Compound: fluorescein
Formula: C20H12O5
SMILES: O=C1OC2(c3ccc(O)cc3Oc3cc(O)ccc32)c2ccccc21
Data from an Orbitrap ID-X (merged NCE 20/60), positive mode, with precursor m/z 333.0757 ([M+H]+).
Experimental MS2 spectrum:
# strong (over 30%)
333.0754 [C20H13O5+]
# medium (5 to 30%)
289.0855 [C19H13O3+] 287.0699 [C19H11O3+] 271.0748 [C19H11O2+] 259.0747 [C18H11O2+] 231.0801
# weak (up to 5%)
261.0904 [C18H13O2+] 258.0668 [C18H10O2+] 243.0800 [C18H11O+] 229.0491 [C13H9O4+] 215.0852 203.0852 202.0774
